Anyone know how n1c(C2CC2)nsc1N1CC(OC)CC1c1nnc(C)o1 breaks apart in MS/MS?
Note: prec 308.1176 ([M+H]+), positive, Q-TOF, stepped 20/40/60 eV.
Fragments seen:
{"mz_array": [89.0062,98.0065,100.0222,125.0176,192.0600,224.0863,308.1188],
 "intensity_array": [0.045,0.048,0.027,0.138,0.324,0.786,1.000],
 "ion": ["","","","C5H5N2S+","C9H10N3S+","C10H14N3OS+","C13H18N5O2S+"]}
CCS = 169.3
